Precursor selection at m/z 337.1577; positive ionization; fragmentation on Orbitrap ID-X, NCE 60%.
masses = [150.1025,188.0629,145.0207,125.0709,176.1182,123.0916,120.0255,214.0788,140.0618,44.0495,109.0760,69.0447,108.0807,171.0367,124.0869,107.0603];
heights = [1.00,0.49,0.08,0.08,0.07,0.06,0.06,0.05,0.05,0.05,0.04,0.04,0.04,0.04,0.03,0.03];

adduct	[M+H]+
neutral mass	336.1510
precursor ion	C15H19F2N6O+
fragments	214.0788 C9H10F2N3O+; 188.0629 C7H8F2N3O+; 176.1182 C10H14N3+; 150.1025 C8H12N3+; 145.0207 C5H3F2N2O+
formula	C15H18F2N6O
rdbe	9
smiles	Cc1cc(C)nc(N2CCN(c3nc(C(F)F)cc(=O)[nH]3)CC2)n1
name	6-(difluoromethyl)-2-[4-(4,6-dimethylpyrimidin-2-yl)piperazin-1-yl]-3,4-dihydropyrimidin-4-one
